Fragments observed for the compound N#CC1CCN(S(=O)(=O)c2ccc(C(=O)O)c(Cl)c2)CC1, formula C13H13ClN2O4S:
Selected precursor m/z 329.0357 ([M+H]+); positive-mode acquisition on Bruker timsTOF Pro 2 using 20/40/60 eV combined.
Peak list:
(329.036 58) <C13H14ClN2O4S+>
(311.026 100) <C13H12ClN2O3S+>
(247.063 22)
(218.951 29) <C7H4ClO4S+>
(183.093 3)
(182.996 11)
(172.999 3)
(154.990 33) <C7H4ClO2+>
(138.996 5) <C5H3N2OS+>
(136.980 3) <C7H2ClO+>
(111.000 5) <C6H4Cl+>
(110.085 11) <C6H10N2+>
(109.987 3)
(109.077 39) <C6H9N2+>
(108.985 3)
(99.000 43)
(92.027 3)
(83.073 14) <C5H9N+>
(82.066 4) <C5H8N+>
(72.984 4)
Collision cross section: 173.7
